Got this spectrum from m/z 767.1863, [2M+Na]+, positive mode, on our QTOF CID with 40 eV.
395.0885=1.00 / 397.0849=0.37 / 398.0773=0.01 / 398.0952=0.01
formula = C18H17ClN4O3
